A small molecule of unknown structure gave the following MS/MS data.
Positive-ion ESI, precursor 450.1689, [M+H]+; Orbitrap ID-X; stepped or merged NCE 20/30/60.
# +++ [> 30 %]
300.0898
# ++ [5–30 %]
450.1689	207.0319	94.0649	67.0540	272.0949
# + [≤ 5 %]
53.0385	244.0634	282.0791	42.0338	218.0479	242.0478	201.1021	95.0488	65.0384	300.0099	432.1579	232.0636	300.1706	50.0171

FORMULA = C24H24ClN5O2
SMILES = CC(=O)Nc1ccc(NC(=O)C2CCCN(c3ccc(-c4ccc(Cl)cc4)nn3)C2)cc1
